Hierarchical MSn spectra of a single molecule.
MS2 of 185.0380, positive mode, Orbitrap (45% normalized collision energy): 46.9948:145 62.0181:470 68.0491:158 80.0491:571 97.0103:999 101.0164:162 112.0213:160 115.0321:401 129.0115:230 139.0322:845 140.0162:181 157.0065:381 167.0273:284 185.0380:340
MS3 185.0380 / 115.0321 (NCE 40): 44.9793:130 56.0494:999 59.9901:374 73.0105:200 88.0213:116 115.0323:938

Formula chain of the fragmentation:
C7H9N2O2S+, minus C3H2O2 gives C4H7N2S+
Question: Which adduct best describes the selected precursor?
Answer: [M+H]+
Question: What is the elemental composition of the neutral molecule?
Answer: C7H8N2O2S
Question: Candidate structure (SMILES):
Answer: O=C(O)c1sc(N)nc1C1CC1
